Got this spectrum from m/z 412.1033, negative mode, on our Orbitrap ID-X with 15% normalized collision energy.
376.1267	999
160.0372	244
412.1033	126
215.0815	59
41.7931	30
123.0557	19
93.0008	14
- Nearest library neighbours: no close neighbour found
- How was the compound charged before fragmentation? [M+Cl]-
- Predicted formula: C19H18F3N3O2
- Note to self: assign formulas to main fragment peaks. 376.1267 C19H17F3N3O2-; 160.0372 C7H5F3N-
- In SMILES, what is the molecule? c1ccc(N2CC(CNC(=O)Nc3ccccc3C(F)(F)F)CC2=O)cc1
